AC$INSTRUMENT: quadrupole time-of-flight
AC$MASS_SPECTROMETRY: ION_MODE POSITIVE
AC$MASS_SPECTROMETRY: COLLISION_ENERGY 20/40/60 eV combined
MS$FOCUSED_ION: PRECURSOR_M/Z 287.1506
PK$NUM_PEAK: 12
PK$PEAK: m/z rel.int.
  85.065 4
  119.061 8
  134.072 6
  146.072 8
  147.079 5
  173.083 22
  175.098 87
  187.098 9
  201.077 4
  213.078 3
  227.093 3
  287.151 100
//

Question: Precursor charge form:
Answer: [M+H]+
Question: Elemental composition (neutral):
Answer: C15H18N4O2
Question: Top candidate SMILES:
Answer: Cn1cnc(-c2ccc(NC(=O)C3CCCOC3)cc2)n1
Question: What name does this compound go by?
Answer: N-[4-(1-methyl-1H-1,2,4-triazol-3-yl)phenyl]oxane-3-carboxamide
